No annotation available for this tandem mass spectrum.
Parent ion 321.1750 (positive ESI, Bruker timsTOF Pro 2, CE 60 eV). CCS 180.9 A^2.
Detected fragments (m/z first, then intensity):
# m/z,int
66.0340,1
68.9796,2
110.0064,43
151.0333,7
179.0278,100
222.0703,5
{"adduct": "[M+H]+", "formula": "C16H24N4OS", "rdbe": "7", "smiles": "Cc1nn(C)c2sc(C(=O)NCCN3CCCCC3C)cc12"}
